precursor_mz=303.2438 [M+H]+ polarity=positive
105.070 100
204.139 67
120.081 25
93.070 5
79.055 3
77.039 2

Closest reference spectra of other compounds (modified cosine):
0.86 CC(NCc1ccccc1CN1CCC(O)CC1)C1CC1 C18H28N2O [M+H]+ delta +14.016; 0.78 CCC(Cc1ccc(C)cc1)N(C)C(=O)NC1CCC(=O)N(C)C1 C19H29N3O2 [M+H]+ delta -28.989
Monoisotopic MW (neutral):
302.2358
So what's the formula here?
C19H30N2O
Resolved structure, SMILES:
CC(NCc1ccccc1CN1CCC(O)CC1)C1CCC1
Instrument:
Bruker timsTOF Pro 2
Energy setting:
40 eV
CCS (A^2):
173.3
